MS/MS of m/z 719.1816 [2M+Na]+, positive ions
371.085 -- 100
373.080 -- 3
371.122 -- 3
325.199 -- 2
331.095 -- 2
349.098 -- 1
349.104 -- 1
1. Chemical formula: C14H18F2N2O4S
2. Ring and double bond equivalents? 6
3. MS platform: Bruker timsTOF Pro 2
4. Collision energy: 20/40/60 eV combined
5. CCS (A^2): 267.4
